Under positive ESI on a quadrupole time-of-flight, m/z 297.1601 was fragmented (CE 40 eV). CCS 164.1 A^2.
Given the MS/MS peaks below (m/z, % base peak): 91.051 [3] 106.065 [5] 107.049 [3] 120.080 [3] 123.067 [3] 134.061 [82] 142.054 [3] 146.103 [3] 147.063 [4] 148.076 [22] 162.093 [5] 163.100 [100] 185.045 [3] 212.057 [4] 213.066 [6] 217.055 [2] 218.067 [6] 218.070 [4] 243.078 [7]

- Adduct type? [M+H]+
- Predicted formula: C18H20N2O2
- What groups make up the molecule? amide, aniline nitrogen, benzene ring
- Write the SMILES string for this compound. Cc1ccc2c(c1)OC(C)CN2Cc1ccc(C(N)=O)cc1
